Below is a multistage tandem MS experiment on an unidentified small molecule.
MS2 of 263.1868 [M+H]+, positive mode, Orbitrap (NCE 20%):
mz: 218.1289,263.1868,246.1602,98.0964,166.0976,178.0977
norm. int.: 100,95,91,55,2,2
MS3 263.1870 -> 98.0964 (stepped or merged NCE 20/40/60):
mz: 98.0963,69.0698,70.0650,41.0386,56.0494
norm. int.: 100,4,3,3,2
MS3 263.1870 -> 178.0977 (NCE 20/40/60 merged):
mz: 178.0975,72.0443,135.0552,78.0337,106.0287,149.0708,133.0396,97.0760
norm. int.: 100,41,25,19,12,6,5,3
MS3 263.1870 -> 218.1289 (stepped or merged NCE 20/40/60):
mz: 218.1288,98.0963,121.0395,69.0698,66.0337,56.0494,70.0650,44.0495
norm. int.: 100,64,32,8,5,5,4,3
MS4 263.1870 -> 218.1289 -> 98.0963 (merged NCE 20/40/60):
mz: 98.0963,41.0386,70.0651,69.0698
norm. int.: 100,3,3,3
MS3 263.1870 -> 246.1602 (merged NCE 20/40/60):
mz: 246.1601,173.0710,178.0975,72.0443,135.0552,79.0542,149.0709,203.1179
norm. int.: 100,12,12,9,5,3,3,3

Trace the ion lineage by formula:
C14H23N4O+ -(C8H11N3O)-> C6H12N+
C14H23N4O+ -(C5H11N)-> C9H12N3O+
C14H23N4O+ -(C2H7N)-> C12H16N3O+ -(C6H4N2O)-> C6H12N+
C14H23N4O+ -(H3N)-> C14H20N3O+
{"formula": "C14H22N4O", "smiles": "CN(C)C(=O)c1ccc(N2CCC(CCN)C2)nc1"}
